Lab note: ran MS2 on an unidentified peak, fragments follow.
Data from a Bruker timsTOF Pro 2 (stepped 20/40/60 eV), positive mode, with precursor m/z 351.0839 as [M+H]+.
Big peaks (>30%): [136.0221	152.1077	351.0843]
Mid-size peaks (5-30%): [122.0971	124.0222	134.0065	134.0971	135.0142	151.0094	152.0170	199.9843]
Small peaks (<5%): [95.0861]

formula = C16H18N2O3S2
groups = sulfonamide; pyridine; pyrrolidine; thiophene
smiles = O=S(=O)(c1cnc2ccsc2c1)N1CC2(CCC2)C2COCC21
